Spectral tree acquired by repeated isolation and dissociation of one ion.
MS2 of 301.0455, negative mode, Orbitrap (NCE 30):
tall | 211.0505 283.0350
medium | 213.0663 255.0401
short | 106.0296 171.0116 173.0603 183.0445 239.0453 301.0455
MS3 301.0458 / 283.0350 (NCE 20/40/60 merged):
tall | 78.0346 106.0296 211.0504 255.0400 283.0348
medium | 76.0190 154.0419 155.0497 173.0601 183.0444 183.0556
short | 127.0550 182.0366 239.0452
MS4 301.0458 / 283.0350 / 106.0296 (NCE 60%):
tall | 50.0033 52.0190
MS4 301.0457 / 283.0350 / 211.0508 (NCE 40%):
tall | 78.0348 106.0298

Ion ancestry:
C14H9N2O6-, minus H2O gives C14H7N2O5-, minus C8H3NO4 gives C6H4NO-
C14H9N2O6-, minus H2O gives C14H7N2O5-, minus C2O3 gives C12H7N2O2-
Q: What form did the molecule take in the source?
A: [M-H]-
Q: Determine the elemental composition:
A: C14H10N2O6
Q: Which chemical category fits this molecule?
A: Azobenzenes
Q: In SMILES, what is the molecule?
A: O=C(O)c1cc(N=Nc2ccc(O)c(C(=O)O)c2)ccc1O
Q: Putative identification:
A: Olsalazine
